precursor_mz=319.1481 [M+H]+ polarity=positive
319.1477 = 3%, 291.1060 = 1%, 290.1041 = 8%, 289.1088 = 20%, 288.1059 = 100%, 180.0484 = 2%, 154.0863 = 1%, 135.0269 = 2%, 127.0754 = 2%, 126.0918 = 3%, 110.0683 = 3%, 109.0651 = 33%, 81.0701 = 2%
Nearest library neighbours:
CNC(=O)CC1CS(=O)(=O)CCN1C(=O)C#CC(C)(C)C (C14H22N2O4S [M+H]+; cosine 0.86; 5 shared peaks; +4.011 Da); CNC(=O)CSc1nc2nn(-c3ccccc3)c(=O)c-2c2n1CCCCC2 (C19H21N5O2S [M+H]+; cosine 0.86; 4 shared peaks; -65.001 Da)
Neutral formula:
C17H22N2O2S
Which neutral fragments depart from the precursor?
CH5N (methylamine) to 288.1059
Inferred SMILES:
CNC(=O)C1CCCCC1NC(=O)C1CSc2ccccc21
Instrument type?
Bruker timsTOF Pro 2
CE:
20 eV
CCS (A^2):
169.7
